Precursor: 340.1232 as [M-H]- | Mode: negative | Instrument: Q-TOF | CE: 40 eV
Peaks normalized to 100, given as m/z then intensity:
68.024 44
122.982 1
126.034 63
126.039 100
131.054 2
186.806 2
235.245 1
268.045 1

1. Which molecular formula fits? C17H19N5OS
2. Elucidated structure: CCCc1ncc(C(=O)NCc2ccccc2Cn2cncn2)s1
